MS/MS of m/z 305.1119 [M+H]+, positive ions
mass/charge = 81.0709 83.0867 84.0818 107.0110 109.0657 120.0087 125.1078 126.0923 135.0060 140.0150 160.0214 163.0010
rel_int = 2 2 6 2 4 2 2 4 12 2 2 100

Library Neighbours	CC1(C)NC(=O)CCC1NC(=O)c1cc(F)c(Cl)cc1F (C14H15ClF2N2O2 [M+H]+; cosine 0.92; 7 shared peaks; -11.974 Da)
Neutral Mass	304.1035
Formula	C13H15F3N2O3
Groups	amide, lactam, furan, trifluoromethyl
Name	N-(2,2-dimethyl-6-oxopiperidin-3-yl)-2-(trifluoromethyl)furan-3-carboxamide
Smiles	CC1(C)NC(=O)CCC1NC(=O)c1ccoc1C(F)(F)F
Instrument	Bruker timsTOF Pro 2
Collision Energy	40 eV
Ccs	163.1
